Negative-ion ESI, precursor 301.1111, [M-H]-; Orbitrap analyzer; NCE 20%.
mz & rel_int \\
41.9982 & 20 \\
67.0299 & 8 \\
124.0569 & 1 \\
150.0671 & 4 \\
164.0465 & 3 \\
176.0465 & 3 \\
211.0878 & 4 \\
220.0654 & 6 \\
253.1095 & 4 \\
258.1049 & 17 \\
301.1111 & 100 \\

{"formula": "C15H15FN4O2", "fragments": "258.1049 C14H13FN3O-, 253.1095 C14H13N4O-, 220.0654 C11H9FN2O2-, 164.0465 C7H6N3O2-, 150.0671 C7H8N3O-, 67.0299 C3H3N2-, 41.9982 CNO-", "neutral_losses": "CHNO (isocyanic acid) to 258.1049", "diagnostic_ions": "41.9982 = cyanate", "smiles": "Cc1ccc(F)c(N2C(=O)NC(C)(Cn3cccn3)C2=O)c1"}
